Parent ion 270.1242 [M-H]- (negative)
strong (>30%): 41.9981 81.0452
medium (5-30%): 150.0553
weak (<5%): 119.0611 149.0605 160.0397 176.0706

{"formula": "C15H17N3O2", "groups": "amide; methoxy; benzene ring; imidazole", "smiles": "COc1cccc(C(=O)NC2CCc3nc[nH]c3C2)c1", "instrument": "Orbitrap ID-X", "collision_energy": "NCE 60"}
